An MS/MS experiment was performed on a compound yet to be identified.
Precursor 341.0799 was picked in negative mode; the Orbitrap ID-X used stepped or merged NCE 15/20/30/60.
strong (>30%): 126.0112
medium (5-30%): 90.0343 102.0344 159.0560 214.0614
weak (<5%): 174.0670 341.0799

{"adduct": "[M-H]-", "formula": "C17H15ClN4O2", "groups": "urea; benzene ring; aryl chloride", "smiles": "Cn1nc(CNC(=O)Nc2ccccc2Cl)c2ccccc2c1=O"}
